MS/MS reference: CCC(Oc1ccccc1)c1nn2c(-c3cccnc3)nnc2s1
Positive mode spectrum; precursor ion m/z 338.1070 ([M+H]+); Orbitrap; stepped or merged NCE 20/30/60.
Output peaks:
| m/z | rel. int. |
|---|---|
| 105.045 | 25 |
| 147.117 | 6 |
| 230.049 | 100 |
| 245.073 | 51 |
| 338.107 | 44 |
